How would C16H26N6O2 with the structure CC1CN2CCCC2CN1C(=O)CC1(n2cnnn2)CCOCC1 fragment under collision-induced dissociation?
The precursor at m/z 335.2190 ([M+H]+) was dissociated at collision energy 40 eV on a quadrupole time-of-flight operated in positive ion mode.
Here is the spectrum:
Tall (> 30 %) | 141.139, 167.118
Medium (5–30 %) | 124.112, 139.123, 235.181, 247.181, 265.192
CCS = 174.0
